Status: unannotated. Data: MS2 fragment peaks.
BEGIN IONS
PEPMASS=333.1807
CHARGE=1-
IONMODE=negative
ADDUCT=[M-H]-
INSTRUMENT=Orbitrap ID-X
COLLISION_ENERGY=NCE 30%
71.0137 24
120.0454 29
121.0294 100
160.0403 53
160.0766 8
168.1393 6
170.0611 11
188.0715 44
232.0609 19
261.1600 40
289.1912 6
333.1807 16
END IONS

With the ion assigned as [M-H]-, the free molecule has mass 333.1807 + 1.0073 = 334.1880.
Candidate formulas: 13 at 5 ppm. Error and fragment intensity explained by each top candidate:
C12H27N6O3P -0.7 ppm, 61%
C11H23FN8O3 +0.8 ppm, 59%
C16H25F3N2O2 +3.5 ppm, 47%
C18H26N2O4 -3.8 ppm, 98%
C14H22N8O2 +4.2 ppm, 81%
m/z 232.0609: C12H10NO4- (C18H26N2O4); unassigned (C14H22N8O2).
The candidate C18H26N2O4 wins on explained fragment intensity; error -3.8 ppm, RDBE 7.
Fragments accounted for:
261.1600 C15H21N2O2-, loss of C3H4O2
188.0715 C11H10NO2-, loss of C7H15NO2
160.0403 C9H6NO2-, loss of C9H19NO2
120.0454 C7H6NO-, loss of C11H19NO3
71.0137 C3H3O2-, loss of C15H22N2O2
Assigned: proglumide / C18H26N2O4 / c1cccc(C(=O)NC(CCC(=O)O)C(=O)N(CCC)CCC)c1
Which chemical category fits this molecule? Carboxylic acids and derivatives / Amino acids, peptides, and analogues
